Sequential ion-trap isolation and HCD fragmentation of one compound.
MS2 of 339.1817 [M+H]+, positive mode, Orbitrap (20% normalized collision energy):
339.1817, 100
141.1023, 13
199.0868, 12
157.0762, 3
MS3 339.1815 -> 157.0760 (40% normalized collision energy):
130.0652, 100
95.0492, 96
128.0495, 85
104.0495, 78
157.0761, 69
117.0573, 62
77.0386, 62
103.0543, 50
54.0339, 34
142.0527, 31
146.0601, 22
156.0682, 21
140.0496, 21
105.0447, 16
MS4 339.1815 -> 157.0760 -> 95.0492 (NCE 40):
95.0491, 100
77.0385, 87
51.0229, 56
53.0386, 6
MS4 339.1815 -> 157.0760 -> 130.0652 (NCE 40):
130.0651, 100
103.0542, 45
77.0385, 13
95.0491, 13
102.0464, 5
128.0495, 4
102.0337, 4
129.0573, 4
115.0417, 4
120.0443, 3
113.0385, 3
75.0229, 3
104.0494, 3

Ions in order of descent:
C19H23N4O2+ -(C9H14N2O2)-> C10H9N2+ -(CHN)-> C9H8N+
formula: C19H22N4O2
smiles: O=C1CC2(CCN(C(=O)CCc3cnn(-c4ccccc4)c3)C2)CN1
